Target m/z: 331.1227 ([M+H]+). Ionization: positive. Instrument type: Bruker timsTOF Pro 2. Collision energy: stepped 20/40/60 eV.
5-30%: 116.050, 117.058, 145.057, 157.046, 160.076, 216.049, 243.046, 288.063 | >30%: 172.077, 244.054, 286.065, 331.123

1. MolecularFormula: C16H18N4O2S
2. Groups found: amide; methoxy; thioether; benzene ring; pyridine
3. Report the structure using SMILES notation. S(CC(=O)NCC)c1nnc2cc(C)c3ccc(OC)cc3n12
4. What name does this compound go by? N-ethyl-2-({8-methoxy-5-methyl-[1,2,4]triazolo[4,3-a]quinolin-1-yl}sulfanyl)acetamide
